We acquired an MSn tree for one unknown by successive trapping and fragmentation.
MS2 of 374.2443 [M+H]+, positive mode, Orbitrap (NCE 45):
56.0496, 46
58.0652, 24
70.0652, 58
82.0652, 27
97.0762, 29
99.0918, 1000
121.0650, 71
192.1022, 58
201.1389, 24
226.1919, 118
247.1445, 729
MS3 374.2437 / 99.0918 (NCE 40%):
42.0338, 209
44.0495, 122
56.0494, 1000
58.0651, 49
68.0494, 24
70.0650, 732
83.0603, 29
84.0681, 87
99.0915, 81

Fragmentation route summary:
C21H32N3O3+, minus C16H21NO3 gives C5H11N2+
1. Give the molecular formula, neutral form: C21H31N3O3
2. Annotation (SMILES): O=C(CN1CCN(C(=O)C(O)Cc2ccccc2)CC1)N1CCCCCC1
